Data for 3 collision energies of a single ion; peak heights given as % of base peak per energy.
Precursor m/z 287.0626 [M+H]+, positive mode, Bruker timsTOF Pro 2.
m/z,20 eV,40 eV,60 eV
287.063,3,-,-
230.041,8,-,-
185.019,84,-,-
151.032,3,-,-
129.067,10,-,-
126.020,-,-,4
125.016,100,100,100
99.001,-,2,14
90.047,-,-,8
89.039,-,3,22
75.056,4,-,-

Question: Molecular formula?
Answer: C12H15ClN2O2S
Question: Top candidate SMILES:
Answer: CNC(=O)NC(=O)C(C)SCc1ccccc1Cl
